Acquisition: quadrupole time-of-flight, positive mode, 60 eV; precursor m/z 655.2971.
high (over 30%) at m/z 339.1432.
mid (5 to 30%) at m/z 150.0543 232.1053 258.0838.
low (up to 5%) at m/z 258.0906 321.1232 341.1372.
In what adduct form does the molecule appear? [2M+Na]+. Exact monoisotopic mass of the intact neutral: 316.1535. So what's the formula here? C16H20N4O3. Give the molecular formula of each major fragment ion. 339.1432 C16H20N4NaO3+; 232.1053 C10H15N3NaO2+; 150.0543 C8H8NO2+. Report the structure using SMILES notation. c1(C)cc[nH]c1C(=O)NCC1CCOC1c1nc(C2CC2)no1.
